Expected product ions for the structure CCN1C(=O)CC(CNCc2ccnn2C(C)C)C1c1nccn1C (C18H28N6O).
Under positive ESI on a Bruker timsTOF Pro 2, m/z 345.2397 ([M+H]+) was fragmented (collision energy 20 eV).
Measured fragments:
Intense (above 30% of base peak): m/z 345.240 [C18H29N6O+], 300.183 [C16H22N5O+], 123.093 [C7H11N2+]
Moderate (5-30%): m/z 149.072 [C8H9N2O+], 83.061 [C4H7N2+], 81.046 [C4H5N2+]
Faint (below 5%): m/z 263.187 [C14H23N4O+], 205.146 [C11H17N4+], 194.130 [C10H16N3O+]
